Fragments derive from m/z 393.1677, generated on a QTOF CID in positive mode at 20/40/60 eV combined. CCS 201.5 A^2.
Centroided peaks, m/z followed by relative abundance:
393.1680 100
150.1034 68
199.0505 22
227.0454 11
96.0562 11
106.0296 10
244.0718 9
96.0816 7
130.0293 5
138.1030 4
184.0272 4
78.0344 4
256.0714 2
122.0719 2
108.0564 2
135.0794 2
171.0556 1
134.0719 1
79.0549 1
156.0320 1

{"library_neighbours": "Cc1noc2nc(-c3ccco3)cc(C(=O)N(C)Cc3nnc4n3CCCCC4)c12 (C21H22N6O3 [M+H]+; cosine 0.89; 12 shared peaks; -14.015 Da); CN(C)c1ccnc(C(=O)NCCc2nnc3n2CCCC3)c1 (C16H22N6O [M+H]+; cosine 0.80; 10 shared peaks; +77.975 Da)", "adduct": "[M+H]+", "candidate_formulas": "C13H26ClN8O2P (-0.2 ppm), C20H20N6O3 (+1.9 ppm), C14H31Cl2FN4OS (+6.3 ppm); 127 CHNOPSFCl formulas within 10 ppm", "formula": "C20H20N6O3", "fragments": "227.0454 C12H7N2O3+, 199.0505 C11H7N2O2+, 150.1034 C8H12N3+", "rdbe": "14", "groups": "amide; pyridine; furan", "smiles": "Cc1noc2nc(-c3ccco3)cc(C(=O)NCc3nnc4n3CCCCC4)c12"}
